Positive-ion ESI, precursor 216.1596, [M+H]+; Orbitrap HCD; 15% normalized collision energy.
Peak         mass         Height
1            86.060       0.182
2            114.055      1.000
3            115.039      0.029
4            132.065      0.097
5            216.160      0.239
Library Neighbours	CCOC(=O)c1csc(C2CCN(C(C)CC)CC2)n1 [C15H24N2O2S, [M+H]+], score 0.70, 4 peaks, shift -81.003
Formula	C11H21NO3
Precursor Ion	C11H22NO3+
Fragments	132.065 C5H10NO3+; 114.055 C5H8NO2+; 86.060 C4H8NO+
Class	Organic acids and derivatives > Carboxylic acids and derivatives > Amino acids, peptides, and analogues
Name	Hexaminolevulinate
Smiles	CCCCCCOC(=O)CCC(=O)CN
